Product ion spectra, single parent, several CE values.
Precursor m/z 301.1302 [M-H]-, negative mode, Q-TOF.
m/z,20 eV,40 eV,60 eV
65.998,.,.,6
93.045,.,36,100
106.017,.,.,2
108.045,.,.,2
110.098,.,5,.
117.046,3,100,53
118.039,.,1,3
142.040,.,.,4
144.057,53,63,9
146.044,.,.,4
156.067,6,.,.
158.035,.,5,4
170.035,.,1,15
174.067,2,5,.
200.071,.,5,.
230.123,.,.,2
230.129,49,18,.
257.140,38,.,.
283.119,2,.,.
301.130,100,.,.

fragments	257.140 C14H17N4O-, 170.035 C9H4N3O-, 144.057 C8H6N3-
formula	C15H18N4O3
smiles	CCC(C)C(NC(=O)c1cnn(-c2cccnc2)c1)C(=O)O
